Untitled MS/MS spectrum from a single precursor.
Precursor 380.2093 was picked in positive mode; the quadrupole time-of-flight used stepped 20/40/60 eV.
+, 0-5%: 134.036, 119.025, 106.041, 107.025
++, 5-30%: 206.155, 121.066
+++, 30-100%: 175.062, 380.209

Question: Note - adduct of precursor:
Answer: [M+H]+
Question: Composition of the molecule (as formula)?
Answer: C21H25N5O2
Question: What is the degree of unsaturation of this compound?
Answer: 12
Question: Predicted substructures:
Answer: methoxy, urea, benzene ring, pyridine
Question: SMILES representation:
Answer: COc1ccc(C2CCCCCN2C(=O)Nc2ccc3nc(C)nn3c2)cc1
